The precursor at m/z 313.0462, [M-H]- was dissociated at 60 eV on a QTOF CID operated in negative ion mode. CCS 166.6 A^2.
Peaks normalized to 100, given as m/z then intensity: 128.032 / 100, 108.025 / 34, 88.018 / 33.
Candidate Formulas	C13H12F2N2O3S (-0.6 ppm), C7H11F5N2O6 (-0.8 ppm), C14H13F2O4P (+4.9 ppm); 84 CHNOPSFCl formulas within 10 ppm
Formula	C13H12F2N2O3S
Precursor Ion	C13H11F2N2O3S-
Fragments	128.032 C6H4F2N-, 108.025 C6H3FN-, 88.018 C6H2N-
Rdbe	8
Groups	amide, benzene ring, aryl fluoride
Smiles	Cc1cc(CS(=O)CC(=O)Nc2ccc(F)cc2F)on1
